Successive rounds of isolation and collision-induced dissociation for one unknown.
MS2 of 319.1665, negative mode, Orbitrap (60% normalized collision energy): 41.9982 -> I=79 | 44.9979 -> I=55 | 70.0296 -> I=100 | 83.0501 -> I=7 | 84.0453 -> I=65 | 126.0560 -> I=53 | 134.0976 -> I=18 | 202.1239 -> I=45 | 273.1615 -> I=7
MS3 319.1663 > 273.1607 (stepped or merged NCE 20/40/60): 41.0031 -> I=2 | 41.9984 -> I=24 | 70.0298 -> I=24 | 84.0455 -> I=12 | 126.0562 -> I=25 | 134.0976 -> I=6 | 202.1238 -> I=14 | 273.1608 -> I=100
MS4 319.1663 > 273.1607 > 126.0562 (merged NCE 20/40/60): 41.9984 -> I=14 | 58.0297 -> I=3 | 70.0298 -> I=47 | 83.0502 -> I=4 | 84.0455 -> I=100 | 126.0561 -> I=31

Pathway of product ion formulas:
C17H23N2O4- -(CH2O2)-> C16H21N2O2- -(C10H13N)-> C6H8NO2-
1. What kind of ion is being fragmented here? [M+HCOO]-
2. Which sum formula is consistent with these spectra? C16H22N2O2
3. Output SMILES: CCc1cc(NC(=O)C2(C)CCC(=O)NC2)ccc1C
